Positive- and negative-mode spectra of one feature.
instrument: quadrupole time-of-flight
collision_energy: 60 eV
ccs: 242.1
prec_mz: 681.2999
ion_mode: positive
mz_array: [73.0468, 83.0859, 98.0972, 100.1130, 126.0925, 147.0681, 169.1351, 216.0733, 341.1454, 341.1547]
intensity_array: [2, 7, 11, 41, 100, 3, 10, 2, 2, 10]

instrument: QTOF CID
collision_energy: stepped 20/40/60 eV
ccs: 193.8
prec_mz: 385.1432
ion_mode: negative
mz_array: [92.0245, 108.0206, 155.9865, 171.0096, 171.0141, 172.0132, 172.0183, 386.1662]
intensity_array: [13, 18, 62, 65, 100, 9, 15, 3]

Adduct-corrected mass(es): 340.1463 from 681.2999 as [2M+H]+, 340.1450 from 385.1432 as [M+HCOO]-.
Determine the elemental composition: C16H24N2O4S. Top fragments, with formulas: from the [2M+H]+ precursor, 169.1351 C9H17N2O+; 126.0925 C7H12NO+; 100.1130 C6H14N+; 98.0972 C6H12N+; 83.0859 C6H11+. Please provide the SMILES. CC1CCCCN1C(=O)NCCOc1ccc(S(C)(=O)=O)cc1. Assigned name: N-[2-(4-methanesulfonylphenoxy)ethyl]-2-methylpiperidine-1-carboxamide.
